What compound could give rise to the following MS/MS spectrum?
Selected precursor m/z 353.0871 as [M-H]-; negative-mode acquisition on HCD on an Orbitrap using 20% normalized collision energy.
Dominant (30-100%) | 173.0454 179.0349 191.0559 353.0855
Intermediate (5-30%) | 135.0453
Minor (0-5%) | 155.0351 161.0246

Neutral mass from [M-H]-: 353.0871 + 1.0073 = 354.0944 Da.
Considering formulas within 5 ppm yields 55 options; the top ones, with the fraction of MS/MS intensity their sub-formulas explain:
C10H11FN10O4 -1.4 ppm, 100%
C16H18O9 -2.0 ppm, 100%
C12H14F4N4O4 -2.1 ppm, 100%
Parsimony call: C16H18O9 (-2.0 ppm, RDBE 8) beats C10H11FN10O4, which covers the fragments equally but needs more heteroatom kinds.
Product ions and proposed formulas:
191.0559 C7H11O6-, loss of a caffeoyl unit (C9H6O3); quinate
179.0349 C9H7O4-, loss of C7H10O5; caffeate
173.0454 C7H9O5-, loss of C9H8O4
161.0246 C9H5O3-, loss of C7H12O6
135.0453 C8H7O2-, loss of C8H10O7
Explained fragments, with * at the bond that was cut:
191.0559 *OC1CC(O)(C(=O)O)CC(O)C1O
179.0349 *OC(=O)C=Cc1ccc(O)c(O)c1
173.0454 *C1CC(O)(C(=O)O)CC(O)C1O
161.0246 *C(=O)C=Cc1ccc(O)c(O)c1
Chemical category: Alcohols and polyols
Literature-reported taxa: Malus pumila, Malus domestica, Hypericum perforatum and 419 more
It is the C16H18O9 compound drawn as O=C(C=Cc1ccc(O)c(O)c1)OC1CC(O)(C(=O)O)CC(O)C1O.
Chiral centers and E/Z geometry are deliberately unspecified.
